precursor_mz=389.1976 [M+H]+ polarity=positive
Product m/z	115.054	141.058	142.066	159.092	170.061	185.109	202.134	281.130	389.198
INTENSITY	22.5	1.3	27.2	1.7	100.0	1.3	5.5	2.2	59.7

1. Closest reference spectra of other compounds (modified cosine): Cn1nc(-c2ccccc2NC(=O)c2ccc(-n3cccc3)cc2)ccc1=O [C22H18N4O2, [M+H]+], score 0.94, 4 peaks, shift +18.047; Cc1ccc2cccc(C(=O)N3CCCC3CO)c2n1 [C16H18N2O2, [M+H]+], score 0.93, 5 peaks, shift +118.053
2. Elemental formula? C23H24N4O2
3. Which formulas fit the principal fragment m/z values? 202.134 C12H16N3+, 170.061 C11H8NO+, 142.066 C10H8N+
4. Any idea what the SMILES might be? Cc1ccc(NC(=O)C2CCN(C(=O)c3cccc4ccc(C)nc34)CC2)nc1
5. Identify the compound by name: N-(5-methylpyridin-2-yl)-1-(2-methylquinoline-8-carbonyl)piperidine-4-carboxamide
6. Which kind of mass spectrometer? Bruker timsTOF Pro 2
7. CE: stepped 20/40/60 eV
8. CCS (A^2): 188.7
